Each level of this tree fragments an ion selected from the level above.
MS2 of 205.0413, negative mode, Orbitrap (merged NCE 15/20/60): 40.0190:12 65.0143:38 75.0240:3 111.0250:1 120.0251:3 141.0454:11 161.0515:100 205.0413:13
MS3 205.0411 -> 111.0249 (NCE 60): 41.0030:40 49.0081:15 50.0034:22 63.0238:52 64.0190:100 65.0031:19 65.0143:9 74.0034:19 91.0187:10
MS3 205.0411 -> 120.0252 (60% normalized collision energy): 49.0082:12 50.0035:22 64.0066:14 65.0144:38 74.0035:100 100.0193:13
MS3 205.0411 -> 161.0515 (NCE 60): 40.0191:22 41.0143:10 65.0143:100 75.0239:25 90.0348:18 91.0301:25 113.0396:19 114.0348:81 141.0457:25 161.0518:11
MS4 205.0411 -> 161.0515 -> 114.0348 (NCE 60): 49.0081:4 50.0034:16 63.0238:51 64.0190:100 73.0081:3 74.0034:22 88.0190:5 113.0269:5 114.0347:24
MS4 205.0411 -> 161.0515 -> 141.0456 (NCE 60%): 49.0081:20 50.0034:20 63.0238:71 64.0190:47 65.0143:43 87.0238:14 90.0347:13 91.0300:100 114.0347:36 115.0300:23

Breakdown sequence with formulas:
C10H6FN2O2- -(CO2)-> C9H6FN2- -(CH2FN)-> C8H4N-
C10H6FN2O2- -(CO2)-> C9H6FN2- -(FH)-> C9H5N2-
Q: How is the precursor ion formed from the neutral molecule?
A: [M-H]-
Q: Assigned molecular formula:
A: C10H7FN2O2
Q: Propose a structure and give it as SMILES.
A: O=C(O)c1cc(-c2ccccc2F)n[nH]1
